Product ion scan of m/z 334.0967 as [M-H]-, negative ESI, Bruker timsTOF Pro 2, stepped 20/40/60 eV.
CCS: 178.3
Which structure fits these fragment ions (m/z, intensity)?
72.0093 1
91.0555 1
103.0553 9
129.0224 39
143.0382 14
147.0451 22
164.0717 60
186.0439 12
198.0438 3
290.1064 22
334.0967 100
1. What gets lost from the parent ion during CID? CO2 (carbon dioxide) to 290.1064
2. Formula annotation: C16H18ClN3O3
3. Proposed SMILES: Cc1nn(CC(=O)NC(Cc2ccccc2)C(=O)O)c(C)c1Cl
